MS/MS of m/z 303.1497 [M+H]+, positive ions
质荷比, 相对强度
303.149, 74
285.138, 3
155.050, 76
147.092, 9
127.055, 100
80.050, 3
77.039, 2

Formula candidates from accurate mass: C20H18N2O (+1.7 ppm), C12H22N4O3S (+3.8 ppm), C10H24FN2O5P (+5.7 ppm), C9H20F2N4O5 (+7.4 ppm); 33 CHNOPSFCl formulas within 10 ppm. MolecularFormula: C20H18N2O. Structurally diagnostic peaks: 77.039 = phenyl. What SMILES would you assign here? O=C(c1ccc2ccccc2c1)N1CCCC1c1cccnc1. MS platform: Bruker timsTOF Pro 2. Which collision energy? stepped 20/40/60 eV. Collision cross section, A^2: 180.4.
